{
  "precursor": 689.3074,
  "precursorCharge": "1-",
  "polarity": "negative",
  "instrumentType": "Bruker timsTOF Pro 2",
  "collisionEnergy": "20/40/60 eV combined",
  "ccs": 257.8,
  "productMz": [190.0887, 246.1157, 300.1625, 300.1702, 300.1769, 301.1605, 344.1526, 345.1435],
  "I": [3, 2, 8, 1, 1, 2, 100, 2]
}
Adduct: [2M-H]-
Neutral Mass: 345.1576
Formula: C19H23NO5
Precursor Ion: C38H45N2O10-
Fragments: 344.1526 C19H22NO5-; 300.1625 C18H22NO3-
Groups: carboxylic acid; amide; benzene ring; pyrrolidine
Smiles: O=C(c1ccccc1OCC1CC1)N1CC2COCCC2(C(=O)O)C1
